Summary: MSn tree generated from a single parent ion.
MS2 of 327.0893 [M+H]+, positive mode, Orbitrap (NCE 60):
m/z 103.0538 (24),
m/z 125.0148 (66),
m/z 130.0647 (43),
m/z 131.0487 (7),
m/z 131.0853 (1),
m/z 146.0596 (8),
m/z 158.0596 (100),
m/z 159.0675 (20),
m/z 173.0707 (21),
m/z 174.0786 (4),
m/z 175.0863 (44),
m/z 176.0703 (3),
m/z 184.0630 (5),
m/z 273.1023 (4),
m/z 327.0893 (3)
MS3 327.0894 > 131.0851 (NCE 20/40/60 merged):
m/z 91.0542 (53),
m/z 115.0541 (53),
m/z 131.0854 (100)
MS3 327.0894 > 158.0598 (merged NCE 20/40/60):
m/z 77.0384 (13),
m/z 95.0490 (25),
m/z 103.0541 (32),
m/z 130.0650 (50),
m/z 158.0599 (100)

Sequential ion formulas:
C18H16ClN2O2+ -(C8H8ClNO)-> C10H8NO+
Question: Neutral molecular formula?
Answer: C18H15ClN2O2
Question: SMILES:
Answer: c1ncc(-c2ccco2)cc1CNC(=O)Cc1ccccc1Cl
